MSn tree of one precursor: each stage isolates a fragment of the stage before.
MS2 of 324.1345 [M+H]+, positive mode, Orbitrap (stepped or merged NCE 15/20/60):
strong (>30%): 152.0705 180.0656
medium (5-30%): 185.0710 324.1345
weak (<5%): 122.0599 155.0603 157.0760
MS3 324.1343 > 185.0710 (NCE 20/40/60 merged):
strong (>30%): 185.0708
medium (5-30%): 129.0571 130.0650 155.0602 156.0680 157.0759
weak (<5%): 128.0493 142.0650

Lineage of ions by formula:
C18H18N3O3+ -(C7H9NO2)-> C11H9N2O+
Molecular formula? C18H17N3O3. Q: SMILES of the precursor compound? c12ncccc1cccc2NC(=O)COc1cn(C)c(C)cc1=O.
